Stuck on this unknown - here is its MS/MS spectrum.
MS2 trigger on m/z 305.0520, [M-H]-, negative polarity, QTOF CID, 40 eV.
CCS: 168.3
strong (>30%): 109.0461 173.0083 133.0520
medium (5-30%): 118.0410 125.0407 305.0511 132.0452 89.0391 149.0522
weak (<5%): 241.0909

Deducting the [M-H]- adduct from the precursor gives 305.0520 + 1.0073 = 306.0593 Da.
Taking C13H11FN4O2S from the 74 candidates at 10 ppm (+2.0 ppm error, RDBE 10).
My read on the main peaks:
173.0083 C7H6FO2S-, loss of C6H4N4
133.0520 C6H5N4-, loss of C7H5FO2S
118.0410 C6H4N3-, loss of C7H6FNO2S
109.0461 C7H6F-, loss of C6H4N4O2S
89.0391 C7H5-, loss of C6H5FN4O2S
Q: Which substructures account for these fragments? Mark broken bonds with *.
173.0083 *S(=O)(=O)c1cc(C)cc(F)c1
133.0520 *Nc1nc2ccccn2n1
118.0410 *c1nc2ccccn2n1
109.0461 *c1cc(C)cc(F)c1
All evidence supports C13H11FN4O2S with the connectivity Cc1cc(F)cc(S(=O)(=O)Nc2nc3ccccn3n2)c1.
